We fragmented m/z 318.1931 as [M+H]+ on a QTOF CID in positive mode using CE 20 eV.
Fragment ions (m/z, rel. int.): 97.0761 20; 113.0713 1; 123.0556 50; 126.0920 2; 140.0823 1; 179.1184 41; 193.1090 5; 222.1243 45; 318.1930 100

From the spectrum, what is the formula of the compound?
C16H23N5O2
SMILES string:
CCc1nnc(CC2CCC(NC(=O)c3c(C)cnn3C)C2)o1
Which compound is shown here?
N-[(1S,3R)-3-[(5-ethyl-1,3,4-oxadiazol-2-yl)methyl]cyclopentyl]-1,4-dimethyl-1H-pyrazole-5-carboxamide
